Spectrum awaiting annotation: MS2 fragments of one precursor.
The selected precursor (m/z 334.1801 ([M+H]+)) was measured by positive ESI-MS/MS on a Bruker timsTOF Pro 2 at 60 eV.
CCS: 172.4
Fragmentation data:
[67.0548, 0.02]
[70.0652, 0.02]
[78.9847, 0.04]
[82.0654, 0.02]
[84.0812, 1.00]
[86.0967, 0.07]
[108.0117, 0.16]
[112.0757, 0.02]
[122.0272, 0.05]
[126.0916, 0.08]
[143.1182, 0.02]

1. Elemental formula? C14H27N3O4S
2. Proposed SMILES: CC(=O)NC1CCCN(C(=O)C(CC(C)C)NS(C)(=O)=O)C1
